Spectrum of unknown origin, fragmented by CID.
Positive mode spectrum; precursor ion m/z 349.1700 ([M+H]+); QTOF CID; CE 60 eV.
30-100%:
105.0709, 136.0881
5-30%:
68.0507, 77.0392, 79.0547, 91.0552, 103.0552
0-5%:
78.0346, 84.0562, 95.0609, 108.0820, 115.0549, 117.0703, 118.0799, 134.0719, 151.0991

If [M+H]+ is correct, the neutral compound is 349.1700 - 1.0073 = 348.1627 Da.
There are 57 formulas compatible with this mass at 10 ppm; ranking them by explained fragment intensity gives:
C12H19F3N8O -1.9 ppm, 100%
C17H24N4O2S +2.1 ppm, 100%
C22H21FN2O -3.1 ppm, 100%
C14H22F2N4O4 +5.2 ppm, 100%
C19H22F2N2O2 -6.4 ppm, 100%
The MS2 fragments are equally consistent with C17H24N4O2S and with C12H19F3N8O; C17H24N4O2S is the formula (+2.1 ppm, RDBE 8).
With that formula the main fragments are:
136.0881 C7H10N3+, loss of C10H15NO2S
117.0703 C9H9+, loss of C8H16N4O2S
105.0709 C8H9+, loss of C9H16N4O2S
103.0552 C8H7+, loss of C9H18N4O2S
91.0552 C7H7+, loss of C10H18N4O2S; benzyl/tropylium
77.0392 C6H5+, loss of C11H20N4O2S; phenyl
68.0507 C4H6N+, loss of C13H19N3O2S
Assign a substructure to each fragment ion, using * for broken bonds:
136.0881 *C1CCCn2nc(C)nc21
Result: 3,4-diethyl-N-{2-methyl-5H,6H,7H,8H-[1,2,4]triazolo[1,5-a]pyridin-8-yl}benzene-1-sulfonamide | C17H24N4O2S | CCc1ccc(S(=O)(=O)NC2CCCn3nc(C)nc32)cc1CC
